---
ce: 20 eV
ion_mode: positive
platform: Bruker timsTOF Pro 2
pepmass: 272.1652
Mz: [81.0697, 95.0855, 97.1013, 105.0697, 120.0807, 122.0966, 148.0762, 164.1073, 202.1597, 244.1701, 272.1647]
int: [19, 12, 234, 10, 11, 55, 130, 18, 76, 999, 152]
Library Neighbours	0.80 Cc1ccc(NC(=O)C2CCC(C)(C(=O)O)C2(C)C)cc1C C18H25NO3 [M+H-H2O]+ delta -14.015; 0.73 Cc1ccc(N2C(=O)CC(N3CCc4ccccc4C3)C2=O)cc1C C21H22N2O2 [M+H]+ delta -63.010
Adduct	[M+H-H2O]+
Formula	C17H23NO3
Fragments	244.1701 C16H22NO+; 202.1597 C14H20N+; 148.0762 C9H10NO+; 122.0966 C8H12N+; 97.1013 C7H13+
Name	1-{[(3-ethylphenyl)carbamoyl]methyl}cyclohexane-1-carboxylic acid
Smiles	CCc1cccc(NC(=O)CC2(C(=O)O)CCCCC2)c1
